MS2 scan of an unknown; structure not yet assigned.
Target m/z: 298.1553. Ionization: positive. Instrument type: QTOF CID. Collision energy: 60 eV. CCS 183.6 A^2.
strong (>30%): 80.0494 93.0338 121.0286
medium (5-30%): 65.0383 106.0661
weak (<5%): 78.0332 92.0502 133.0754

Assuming [M+H]+, subtracting the adduct gives 298.1553 - 1.0073 = 297.1480 Da for the neutral.
Formula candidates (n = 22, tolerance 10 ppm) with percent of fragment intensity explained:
C17H19N3O2 +1.0 ppm, 100%
C10H19N9S -1.3 ppm, 100%
C12H20ClN7 +3.9 ppm, 100%
Both C17H19N3O2 and C10H19N9S account for the product ions equally. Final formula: C17H19N3O2 (+1.0 ppm, RDBE 10).
Can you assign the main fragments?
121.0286 C7H5O2+, loss of C10H15N3
106.0661 C7H8N+, loss of C10H12N2O2
93.0338 C6H5O+, loss of C11H15N3O
80.0494 C5H6N+, loss of C12H14N2O2
65.0383 C5H5+, loss of C12H15N3O2
Likely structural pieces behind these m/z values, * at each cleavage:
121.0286 *C(=O)c1cccc(O)c1
93.0338 *c1cccc(O)c1
80.0494 *c1ccncc1
Spectrum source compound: O=C(c1cccc(O)c1)N1CCN(Cc2ccncc2)CC1, C17H19N3O2.
